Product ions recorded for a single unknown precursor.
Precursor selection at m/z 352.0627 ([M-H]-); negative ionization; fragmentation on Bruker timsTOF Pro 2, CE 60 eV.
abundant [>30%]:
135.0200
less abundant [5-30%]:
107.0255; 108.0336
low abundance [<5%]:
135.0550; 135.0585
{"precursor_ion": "C16H16Cl2N3O2-", "fragments": "135.0200 C6H3N2O2-, 107.0255 C5H3N2O-", "formula": "C16H17Cl2N3O2", "name": "3-amino-N-{1-[(3,4-dichlorophenyl)methyl]-6-oxo-1,6-dihydropyridin-3-yl}butanamide", "smiles": "CC(N)CC(=O)Nc1ccc(=O)n(Cc2ccc(Cl)c(Cl)c2)c1"}
